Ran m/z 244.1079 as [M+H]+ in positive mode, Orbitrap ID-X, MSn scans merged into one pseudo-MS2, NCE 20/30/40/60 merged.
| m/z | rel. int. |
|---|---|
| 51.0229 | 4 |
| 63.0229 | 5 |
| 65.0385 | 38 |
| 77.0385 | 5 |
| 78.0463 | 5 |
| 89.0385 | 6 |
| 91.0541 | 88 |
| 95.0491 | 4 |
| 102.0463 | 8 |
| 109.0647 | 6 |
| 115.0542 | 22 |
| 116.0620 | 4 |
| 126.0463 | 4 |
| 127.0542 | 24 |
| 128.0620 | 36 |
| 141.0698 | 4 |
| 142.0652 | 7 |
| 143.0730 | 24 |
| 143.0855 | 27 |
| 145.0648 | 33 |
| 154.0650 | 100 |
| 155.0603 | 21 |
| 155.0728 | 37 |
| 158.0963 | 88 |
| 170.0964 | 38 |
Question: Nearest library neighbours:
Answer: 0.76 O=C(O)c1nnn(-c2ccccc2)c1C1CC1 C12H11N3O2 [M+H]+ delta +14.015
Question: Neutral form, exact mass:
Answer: 243.1008
Question: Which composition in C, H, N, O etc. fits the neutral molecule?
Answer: C13H13N3O2
Question: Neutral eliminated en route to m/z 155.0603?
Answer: C3H7NO2
Question: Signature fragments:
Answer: 77.0385 = phenyl
Question: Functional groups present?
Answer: carboxylic acid, benzene ring
Question: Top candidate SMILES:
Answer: Cc1ccc(-n2nnc(C(=O)O)c2C2CC2)cc1
